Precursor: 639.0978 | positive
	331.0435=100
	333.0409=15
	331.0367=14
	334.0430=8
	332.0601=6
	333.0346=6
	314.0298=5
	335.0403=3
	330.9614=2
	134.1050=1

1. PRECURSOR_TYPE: [2M+Na]+
2. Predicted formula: C12H12ClF3N2O2
3. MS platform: Bruker timsTOF Pro 2
4. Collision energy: 20 eV
5. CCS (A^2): 239.3
